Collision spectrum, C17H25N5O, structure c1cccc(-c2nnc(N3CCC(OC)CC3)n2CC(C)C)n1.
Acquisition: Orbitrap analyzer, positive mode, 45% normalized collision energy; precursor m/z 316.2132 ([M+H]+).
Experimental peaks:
strong (>30%): 174.0774 [C8H8N5+] 200.0929 [C10H10N5+] 228.1244 [C12H14N5+]
medium (5-30%): 124.0755 260.1505 [C13H18N5O+]
weak (<5%): 72.0806 [C4H10N+] 84.0804 [C5H10N+] 152.0704 217.1336
